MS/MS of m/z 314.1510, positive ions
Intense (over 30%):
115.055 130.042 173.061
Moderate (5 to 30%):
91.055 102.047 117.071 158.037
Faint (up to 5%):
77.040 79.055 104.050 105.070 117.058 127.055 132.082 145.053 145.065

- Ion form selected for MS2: [M+H]+
- Which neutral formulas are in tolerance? C10H19N9OS (+1.3 ppm), C9H21ClFN7O2 (+2.5 ppm), C17H19N3O3 (+3.5 ppm), C15H21F2N3S (+4.1 ppm), C22H19NO (-9.4 ppm); 34 CHNOPSFCl formulas within 10 ppm
- what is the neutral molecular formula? C17H19N3O3
- Peak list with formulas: 117.071 C9H9+; 115.055 C9H7+; 102.047 C8H6+; 91.055 C7H7+
- Anyone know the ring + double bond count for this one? 10
- Enter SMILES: CCc1ccc2occ(-c3nc(C(C)(C)NC(C)=O)no3)c2c1
- MS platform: Bruker timsTOF Pro 2
- CE: 60 eV
